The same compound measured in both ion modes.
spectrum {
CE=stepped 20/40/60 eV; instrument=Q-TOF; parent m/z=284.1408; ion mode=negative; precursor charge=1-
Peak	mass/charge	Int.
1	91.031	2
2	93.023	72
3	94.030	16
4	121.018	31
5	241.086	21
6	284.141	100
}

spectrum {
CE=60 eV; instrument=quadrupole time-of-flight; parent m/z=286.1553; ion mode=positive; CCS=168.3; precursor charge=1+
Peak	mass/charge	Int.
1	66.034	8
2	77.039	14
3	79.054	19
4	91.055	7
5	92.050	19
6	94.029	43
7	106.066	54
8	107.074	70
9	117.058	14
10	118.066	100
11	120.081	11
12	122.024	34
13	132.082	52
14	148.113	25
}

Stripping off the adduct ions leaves 285.1481 from 284.1408 as [M-H]-; 285.1480 from 286.1553 as [M+H]+.
{"formula": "C16H19N3O2", "fragments": "from the [M+H]+ precursor, 132.082 C9H10N+; 122.024 C6H4NO2+; 107.074 C7H9N+; 106.066 C7H8N+; 94.029 C5H4NO+", "name": "6-hydroxy-N-[2-methyl-1-(3-methylpyridin-2-yl)propyl]pyridine-3-carboxamide", "smiles": "Cc1cccnc1C(NC(=O)c1ccc(O)nc1)C(C)C"}
